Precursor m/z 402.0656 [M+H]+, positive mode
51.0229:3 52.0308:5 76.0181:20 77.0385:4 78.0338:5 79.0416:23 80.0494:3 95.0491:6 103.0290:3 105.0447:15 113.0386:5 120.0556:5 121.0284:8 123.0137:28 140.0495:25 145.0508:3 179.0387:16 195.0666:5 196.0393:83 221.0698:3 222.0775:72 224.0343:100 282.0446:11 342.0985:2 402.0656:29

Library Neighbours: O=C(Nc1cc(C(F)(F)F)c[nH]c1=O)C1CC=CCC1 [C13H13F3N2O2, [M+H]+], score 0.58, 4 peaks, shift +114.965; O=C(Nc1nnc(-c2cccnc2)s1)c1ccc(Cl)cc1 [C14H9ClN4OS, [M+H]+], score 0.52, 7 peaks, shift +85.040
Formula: C20H11N5O3S
Diagnostic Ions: 77.0385 = phenyl
Smiles: N=C1C(=Cc2coc3ccccc3c2=O)C(=O)N=C2SC(c3ccncc3)=NN12
Instrument: Orbitrap ID-X, MSn scans merged into one pseudo-MS2
Collision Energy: NCE 20/40/45/60 merged
